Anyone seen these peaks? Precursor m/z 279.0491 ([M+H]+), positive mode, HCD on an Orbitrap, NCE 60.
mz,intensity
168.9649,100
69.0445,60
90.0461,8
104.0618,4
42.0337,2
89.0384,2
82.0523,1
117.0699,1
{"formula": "C13H15BrN2", "name": "Heme Oxygenase-1-IN-1", "smiles": "Brc1ccc(CCCCn2ccnc2)cc1"}
